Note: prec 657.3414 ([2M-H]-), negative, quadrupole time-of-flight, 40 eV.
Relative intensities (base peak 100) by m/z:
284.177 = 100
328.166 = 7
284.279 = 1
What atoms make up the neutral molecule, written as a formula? C18H23N3O3
Structure, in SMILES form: CC(C)c1nn(-c2ccccc2)cc1CNC(=O)C(C)(C)C(=O)O
Assigned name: 2,2-dimethyl-2-({[1-phenyl-3-(propan-2-yl)-1H-pyrazol-4-yl]methyl}carbamoyl)acetic acid
